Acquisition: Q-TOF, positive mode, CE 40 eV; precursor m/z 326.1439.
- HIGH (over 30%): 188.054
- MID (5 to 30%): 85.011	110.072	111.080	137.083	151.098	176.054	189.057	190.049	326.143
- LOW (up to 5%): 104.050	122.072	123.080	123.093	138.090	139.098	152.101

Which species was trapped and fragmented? [M+H]+. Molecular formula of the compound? C17H19N5S. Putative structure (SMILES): Cc1nc(-c2ccccc2)sc1CN1CCn2c(C)nnc2C1.
